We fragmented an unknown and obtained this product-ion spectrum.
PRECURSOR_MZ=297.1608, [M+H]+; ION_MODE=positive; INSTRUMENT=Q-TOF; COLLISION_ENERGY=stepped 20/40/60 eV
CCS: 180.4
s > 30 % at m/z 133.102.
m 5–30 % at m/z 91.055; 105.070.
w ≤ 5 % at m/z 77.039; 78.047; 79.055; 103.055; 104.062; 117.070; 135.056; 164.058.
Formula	C18H20N2O2
Smiles	c12cc(NCc3cccc(CCC)c3)ccc1NC(=O)CO2
Name	7-{[(3-propylphenyl)methyl]amino}-3,4-dihydro-2H-1,4-benzoxazin-3-one
